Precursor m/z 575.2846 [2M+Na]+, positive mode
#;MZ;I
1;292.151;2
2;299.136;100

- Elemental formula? C15H20N2O3
- Peak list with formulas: 299.136 C15H20N2NaO3+
- Instrument: Bruker timsTOF Pro 2
- Collision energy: 40 eV
- CCS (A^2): 227.9
